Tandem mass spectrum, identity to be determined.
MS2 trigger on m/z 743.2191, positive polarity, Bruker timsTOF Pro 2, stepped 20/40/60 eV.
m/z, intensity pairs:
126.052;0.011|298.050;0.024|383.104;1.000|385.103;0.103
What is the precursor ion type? [2M+Na]+. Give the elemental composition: C18H20N2O4S. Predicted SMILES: CC(CC(=O)O)NC(=O)C(Cc1ccccc1)NC(=O)c1cccs1.
